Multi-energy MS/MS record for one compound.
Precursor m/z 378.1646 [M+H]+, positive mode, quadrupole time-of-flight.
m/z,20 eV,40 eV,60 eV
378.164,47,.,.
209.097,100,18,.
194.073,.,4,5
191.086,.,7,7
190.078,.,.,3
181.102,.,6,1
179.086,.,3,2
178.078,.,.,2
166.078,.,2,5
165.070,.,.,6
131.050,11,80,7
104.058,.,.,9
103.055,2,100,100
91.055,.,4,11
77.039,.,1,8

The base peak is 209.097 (C15H13O+) when the collision energy is low and 103.055 (C8H7+) when it is high.
fragments: 209.097 C15H13O+; 131.050 C9H7O+; 103.055 C8H7+; 91.055 C7H7+
formula: C22H23N3OS
smiles: O=C(c1ccccc1CCc1ccccc1)N1CCN(c2nccs2)CC1
